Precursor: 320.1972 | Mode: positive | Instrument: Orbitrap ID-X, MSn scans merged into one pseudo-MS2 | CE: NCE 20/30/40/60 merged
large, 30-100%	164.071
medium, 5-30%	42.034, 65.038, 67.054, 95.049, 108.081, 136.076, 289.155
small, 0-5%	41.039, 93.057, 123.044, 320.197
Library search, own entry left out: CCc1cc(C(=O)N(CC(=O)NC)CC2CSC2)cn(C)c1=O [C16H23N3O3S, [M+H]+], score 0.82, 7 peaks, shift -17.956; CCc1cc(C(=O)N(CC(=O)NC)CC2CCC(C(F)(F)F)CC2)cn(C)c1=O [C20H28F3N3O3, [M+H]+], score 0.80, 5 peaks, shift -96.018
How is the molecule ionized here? [M+H]+
Enter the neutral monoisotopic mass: 319.1896
Formulas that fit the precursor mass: C17H25N3O3 (+1.0 ppm), C10H25N9OS (-1.1 ppm), C15H30NO4P (-4.1 ppm); 8 CHNOPSFCl formulas within 5 ppm
Which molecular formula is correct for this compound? C17H25N3O3
Neutral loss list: CH5N (methylamine) to 289.155
Q: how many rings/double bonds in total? 7
Groups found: amide; pyridine
Connectivity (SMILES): CCc1cc(C(=O)N(CC(=O)NC)CC2CCC2)cn(C)c1=O
Which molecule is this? 2-[N-(cyclobutylmethyl)-1-(5-ethyl-1-methyl-6-oxo-1,6-dihydropyridin-3-yl)formamido]-N-methylacetamide
